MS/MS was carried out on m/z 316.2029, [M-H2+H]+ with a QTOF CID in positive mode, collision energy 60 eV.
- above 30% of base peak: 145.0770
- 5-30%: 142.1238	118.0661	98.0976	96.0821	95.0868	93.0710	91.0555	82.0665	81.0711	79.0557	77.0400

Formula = C18H27N3O2
Name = 3-(2-{2-[(1R,3S)-3-aminocyclopentyl]acetamido}ethyl)-N,N-dimethylbenzamide
Smiles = CN(C)C(=O)c1cccc(CCNC(=O)CC2CCC(N)C2)c1
